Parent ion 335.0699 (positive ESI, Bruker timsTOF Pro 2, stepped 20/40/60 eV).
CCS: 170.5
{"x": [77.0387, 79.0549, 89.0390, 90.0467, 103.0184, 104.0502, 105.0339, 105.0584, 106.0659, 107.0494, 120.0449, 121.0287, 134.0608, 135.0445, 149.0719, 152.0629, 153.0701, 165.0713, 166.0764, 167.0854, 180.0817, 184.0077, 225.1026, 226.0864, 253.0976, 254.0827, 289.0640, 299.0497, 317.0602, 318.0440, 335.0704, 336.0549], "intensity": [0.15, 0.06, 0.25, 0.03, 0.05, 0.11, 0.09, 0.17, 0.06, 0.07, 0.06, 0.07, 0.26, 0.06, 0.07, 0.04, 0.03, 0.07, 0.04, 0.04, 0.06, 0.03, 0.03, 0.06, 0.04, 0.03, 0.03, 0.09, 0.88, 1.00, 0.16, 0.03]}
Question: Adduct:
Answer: [M+H]+
Question: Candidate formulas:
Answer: C12H16Cl2F4N2 (-0.1 ppm), C15H14N2O5S (+0.8 ppm), C14H19ClO5S (-4.6 ppm), C11H14N2O10 (-6.6 ppm); 103 CHNOPSFCl formulas within 10 ppm
Question: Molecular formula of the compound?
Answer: C15H14N2O5S
Question: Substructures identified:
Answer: carboxylic acid; amide; sulfonamide; benzene ring
Question: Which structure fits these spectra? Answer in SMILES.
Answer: NC(=O)c1cccc(CNS(=O)(=O)c2ccc(C(=O)O)cc2)c1
